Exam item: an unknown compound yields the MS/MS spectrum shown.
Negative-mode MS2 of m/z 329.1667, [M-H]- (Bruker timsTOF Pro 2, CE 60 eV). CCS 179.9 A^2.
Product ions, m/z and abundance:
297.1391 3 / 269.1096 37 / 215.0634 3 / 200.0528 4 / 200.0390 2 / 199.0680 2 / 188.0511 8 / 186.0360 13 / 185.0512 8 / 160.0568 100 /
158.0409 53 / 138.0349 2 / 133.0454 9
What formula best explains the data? C19H23FN2O2. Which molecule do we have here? {1-[4-(4-fluorophenyl)-1H-pyrrole-3-carbonyl]-3-propylpyrrolidin-3-yl}methanol. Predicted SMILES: CCCC1(CO)CCN(C(=O)c2c[nH]cc2-c2ccc(F)cc2)C1.
